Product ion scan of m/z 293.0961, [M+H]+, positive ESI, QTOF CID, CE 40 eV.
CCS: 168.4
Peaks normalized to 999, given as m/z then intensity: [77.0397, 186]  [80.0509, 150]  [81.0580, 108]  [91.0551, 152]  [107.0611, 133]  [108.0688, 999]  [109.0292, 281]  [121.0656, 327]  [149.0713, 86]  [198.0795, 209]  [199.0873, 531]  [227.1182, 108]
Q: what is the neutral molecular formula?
C14H16N2O3S
Functional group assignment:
aniline nitrogen, sulfonamide, benzene ring, pyridine
Identify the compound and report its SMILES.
CCOc1ccc(S(=O)(=O)Nc2ncccc2C)cc1
